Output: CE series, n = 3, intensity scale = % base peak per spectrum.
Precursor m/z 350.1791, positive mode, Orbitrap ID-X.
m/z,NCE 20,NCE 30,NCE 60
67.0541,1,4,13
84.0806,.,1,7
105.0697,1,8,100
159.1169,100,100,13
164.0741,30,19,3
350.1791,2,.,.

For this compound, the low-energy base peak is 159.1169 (C12H15+) and the high-energy base peak is 105.0697 (C8H9+).
Question: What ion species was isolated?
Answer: [M+H]+
Question: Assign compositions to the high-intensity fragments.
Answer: 164.0741 C6H14NO2S+, 159.1169 C12H15+, 105.0697 C8H9+, 67.0541 C5H7+
Question: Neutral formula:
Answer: C19H27NO3S
Question: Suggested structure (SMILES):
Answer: Cc1cccc(C2(C(=O)N3CCCC(S(C)(=O)=O)C3)CCCC2)c1
